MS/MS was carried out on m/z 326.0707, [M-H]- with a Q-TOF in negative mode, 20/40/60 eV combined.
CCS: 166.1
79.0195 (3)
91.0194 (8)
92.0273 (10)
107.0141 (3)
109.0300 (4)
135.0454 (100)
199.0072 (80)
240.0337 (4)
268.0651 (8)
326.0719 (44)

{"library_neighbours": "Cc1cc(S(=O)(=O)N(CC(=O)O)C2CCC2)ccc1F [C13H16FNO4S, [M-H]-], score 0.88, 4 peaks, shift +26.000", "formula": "C14H17NO6S", "smiles": "O=C(O)CN(C1CCC1)S(=O)(=O)c1cccc2c1OCCO2", "name": "2-(N-cyclobutyl-2,3-dihydro-1,4-benzodioxine-5-sulfonamido)acetic acid"}
